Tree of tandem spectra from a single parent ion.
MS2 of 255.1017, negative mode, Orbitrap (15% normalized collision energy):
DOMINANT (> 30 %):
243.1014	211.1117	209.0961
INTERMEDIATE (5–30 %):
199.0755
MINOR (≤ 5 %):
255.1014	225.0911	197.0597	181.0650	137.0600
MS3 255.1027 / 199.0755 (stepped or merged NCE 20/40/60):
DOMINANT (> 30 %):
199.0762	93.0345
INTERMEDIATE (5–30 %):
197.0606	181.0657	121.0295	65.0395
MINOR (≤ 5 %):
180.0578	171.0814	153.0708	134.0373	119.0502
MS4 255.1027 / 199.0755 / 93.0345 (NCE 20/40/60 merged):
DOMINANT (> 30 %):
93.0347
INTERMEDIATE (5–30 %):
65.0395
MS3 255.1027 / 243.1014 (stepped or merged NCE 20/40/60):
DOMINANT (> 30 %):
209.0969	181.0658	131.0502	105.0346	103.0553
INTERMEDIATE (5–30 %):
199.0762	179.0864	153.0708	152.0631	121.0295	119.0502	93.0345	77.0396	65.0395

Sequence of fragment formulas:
C16H15O3-, minus C3H4O gives C13H11O2-
C16H15O3-, minus C gives C15H15O3-
{"adduct": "[M-H]-", "formula": "C16H16O3", "smiles": "CC(C(=O)O)c1cccc(C(O)c2ccccc2)c1"}
